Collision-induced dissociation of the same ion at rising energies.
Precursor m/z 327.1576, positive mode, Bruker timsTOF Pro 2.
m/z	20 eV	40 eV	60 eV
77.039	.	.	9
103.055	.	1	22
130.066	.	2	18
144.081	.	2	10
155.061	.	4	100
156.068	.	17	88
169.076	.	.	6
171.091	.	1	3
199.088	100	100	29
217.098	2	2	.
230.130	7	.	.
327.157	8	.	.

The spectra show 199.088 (C12H11N2O+) as the strongest signal at low energy, with 155.061 (C10H7N2+) taking its place at high energy.
ADDUCT	[M+H]+
FORMULA	C16H18N6O2
SMILES	Cc1ccc(-n2nc(C(=O)N(C)Cc3n[nH]c(=O)[nH]3)cc2C)cc1
